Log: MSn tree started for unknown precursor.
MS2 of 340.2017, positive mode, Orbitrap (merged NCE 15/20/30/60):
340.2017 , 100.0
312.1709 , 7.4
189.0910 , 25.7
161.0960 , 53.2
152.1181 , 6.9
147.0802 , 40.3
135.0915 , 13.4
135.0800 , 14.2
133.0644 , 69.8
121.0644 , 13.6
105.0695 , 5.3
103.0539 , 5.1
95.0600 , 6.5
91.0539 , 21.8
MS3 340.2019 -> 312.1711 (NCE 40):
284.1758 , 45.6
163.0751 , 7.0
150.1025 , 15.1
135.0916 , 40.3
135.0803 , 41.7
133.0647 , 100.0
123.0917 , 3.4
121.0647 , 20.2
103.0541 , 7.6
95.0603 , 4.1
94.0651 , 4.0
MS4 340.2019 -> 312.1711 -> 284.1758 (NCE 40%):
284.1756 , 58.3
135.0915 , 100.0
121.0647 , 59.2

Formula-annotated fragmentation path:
C20H26N3O2+ -(C2H4)-> C18H22N3O2+ -(CO)-> C17H22N3O+
{"adduct": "[M+H]+", "formula": "C20H25N3O2", "smiles": "COc1ccc(C2(C(=O)N3CCC(c4cnn(C)c4)C3)CCC2)cc1"}
